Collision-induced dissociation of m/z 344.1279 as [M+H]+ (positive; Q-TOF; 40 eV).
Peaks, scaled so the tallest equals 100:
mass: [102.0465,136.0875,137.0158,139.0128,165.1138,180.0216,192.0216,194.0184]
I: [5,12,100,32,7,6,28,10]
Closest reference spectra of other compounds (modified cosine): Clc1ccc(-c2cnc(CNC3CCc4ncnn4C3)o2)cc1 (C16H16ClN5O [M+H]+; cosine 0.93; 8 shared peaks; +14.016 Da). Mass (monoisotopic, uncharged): 343.1200. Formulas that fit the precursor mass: C17H18ClN5O (+1.9 ppm), C12H20F3N3O3S (+8.4 ppm), C10H23ClN5O4P (+8.8 ppm); 69 CHNOPSFCl formulas within 10 ppm. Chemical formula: C17H18ClN5O. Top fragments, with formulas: 192.0216 C10H7ClNO+; 180.0216 C9H7ClNO+; 165.1138 C8H13N4+; 136.0875 C7H10N3+. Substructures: secondary amine; benzene ring; aryl chloride. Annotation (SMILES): Cc1nc2n(n1)CC(NCc1ncc(-c3ccc(Cl)cc3)o1)CC2. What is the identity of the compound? N-{[5-(4-chlorophenyl)-1,3-oxazol-2-yl]methyl}-2-methyl-5H,6H,7H,8H-[1,2,4]triazolo[1,5-a]pyridin-6-amine.
